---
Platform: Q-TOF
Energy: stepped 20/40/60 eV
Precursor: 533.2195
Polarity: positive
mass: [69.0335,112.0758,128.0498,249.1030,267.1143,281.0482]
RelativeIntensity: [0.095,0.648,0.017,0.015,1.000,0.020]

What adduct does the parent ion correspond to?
[2M+H]+
What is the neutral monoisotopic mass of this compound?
266.1067
Which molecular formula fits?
C13H15FN2O3
Fragment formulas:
267.1143 C13H16FN2O3+, 112.0758 C6H10NO+, 69.0335 C4H5O+
What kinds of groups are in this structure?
amide, lactam, phenol, benzene ring, aryl fluoride
Molecular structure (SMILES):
CC1CC(=O)NC(C(=O)Nc2cccc(F)c2O)C1
What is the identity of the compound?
rac-(2R,4R)-N-(3-fluoro-2-hydroxyphenyl)-4-methyl-6-oxopiperidine-2-carboxamide
